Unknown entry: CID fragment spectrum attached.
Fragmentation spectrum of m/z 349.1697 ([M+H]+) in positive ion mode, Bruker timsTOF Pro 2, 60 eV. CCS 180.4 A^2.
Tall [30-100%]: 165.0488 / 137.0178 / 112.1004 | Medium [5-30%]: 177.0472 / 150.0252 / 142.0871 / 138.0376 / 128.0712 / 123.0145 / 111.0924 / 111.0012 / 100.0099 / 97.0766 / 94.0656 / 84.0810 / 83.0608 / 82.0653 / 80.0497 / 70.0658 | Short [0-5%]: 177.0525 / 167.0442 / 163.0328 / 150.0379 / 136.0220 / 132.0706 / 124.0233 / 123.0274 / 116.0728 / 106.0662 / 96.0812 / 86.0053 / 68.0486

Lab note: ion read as [M+H]+, so M = 349.1697 - 1.0073 = 348.1624 Da.
Mass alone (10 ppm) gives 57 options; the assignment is C17H24N4O2S, error +1.2 ppm, RDBE 8.
Sub-formulas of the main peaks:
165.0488 C8H9N2S+, loss of C9H16N2O2
137.0178 C6H5N2S+, loss of C11H20N2O2
112.1004 C6H12N2+, loss of C11H13N2O2S
84.0810 C5H10N+, loss of C12H15N3O2S
82.0653 C5H8N+, loss of C12H17N3O2S
Parts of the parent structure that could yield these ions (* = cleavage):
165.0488 *c1c(C2CC2)nc2sccn12
137.0178 *Cc1c(*)nc2sccn12
Note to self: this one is c1(C2CC2)nc2sccn2c1CN1CCCN(CC(=O)OC)CC1, C17H24N4O2S.
